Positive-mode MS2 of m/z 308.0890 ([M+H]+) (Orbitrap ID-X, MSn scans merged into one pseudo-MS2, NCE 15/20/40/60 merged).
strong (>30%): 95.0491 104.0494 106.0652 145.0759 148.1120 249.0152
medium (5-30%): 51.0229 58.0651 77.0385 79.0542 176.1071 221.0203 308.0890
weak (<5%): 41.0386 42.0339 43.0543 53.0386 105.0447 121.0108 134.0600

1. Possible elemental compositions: C16H12F3NO2 (-0.9 ppm), C14H17N3OS2 (+1.4 ppm), C8H15Cl2N9 (-3.3 ppm), C19H14FNS (-4.5 ppm); 31 CHNOPSFCl formulas within 5 ppm
2. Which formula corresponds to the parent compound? C14H17N3OS2
3. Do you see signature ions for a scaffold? 77.0385 = phenyl
4. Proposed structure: Cc1nnc(SC(C(=O)NC(C)C)c2ccccc2)s1
